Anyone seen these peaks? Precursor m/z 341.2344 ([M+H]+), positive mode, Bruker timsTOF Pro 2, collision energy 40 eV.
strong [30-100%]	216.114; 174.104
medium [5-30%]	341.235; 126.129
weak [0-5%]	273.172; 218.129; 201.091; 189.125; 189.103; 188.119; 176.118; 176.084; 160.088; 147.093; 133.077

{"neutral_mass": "340.2263", "precursor_ion": "C20H29N4O+", "fragments": "273.172 C15H21N4O+, 216.114 C12H14N3O+, 174.104 C10H12N3+, 126.129 C8H16N+", "formula": "C20H28N4O", "rdbe": "9", "groups": "amide; pyrazole; pyrimidine", "smiles": "Cc1cc2nc(C)c(CCC(=O)N(C3CCCC3)C3CC3)c(C)n2n1"}
